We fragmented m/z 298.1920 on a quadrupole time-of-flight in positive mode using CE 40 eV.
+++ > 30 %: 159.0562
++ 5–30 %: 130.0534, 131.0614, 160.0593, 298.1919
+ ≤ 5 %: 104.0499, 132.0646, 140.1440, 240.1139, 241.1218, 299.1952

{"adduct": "[M+H]+", "fragments": "159.0562 C9H7N2O+, 131.0614 C8H7N2+, 130.0534 C8H6N2+", "formula": "C18H23N3O", "rdbe": "9", "smiles": "CC(C)(C)C1CCN(C(=O)c2ccnc3ccncc23)CC1"}
